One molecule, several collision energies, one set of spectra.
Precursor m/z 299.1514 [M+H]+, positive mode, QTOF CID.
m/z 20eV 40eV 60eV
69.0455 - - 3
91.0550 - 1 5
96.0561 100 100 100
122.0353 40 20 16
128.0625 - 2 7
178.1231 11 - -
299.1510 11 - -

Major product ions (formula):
178.1231 C11H16NO+; 122.0353 C5H4N3O+; 96.0561 C4H6N3+
Suggest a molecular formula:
C16H18N4O2
Canonical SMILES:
c1ccccc1C1OCCC1CNC(=O)Nc1ccnnc1
